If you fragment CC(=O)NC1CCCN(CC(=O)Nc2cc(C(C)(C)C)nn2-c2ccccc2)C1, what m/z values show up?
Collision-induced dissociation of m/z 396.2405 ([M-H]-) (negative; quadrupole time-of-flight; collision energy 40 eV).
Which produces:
153.1032	60	C8H13N2O-
181.0984	22	C9H13N2O2-
214.1349	999	C13H16N3-
354.2289	98	C20H28N5O-
396.2395	322	C22H30N5O2-
Ion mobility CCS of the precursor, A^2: 209.7
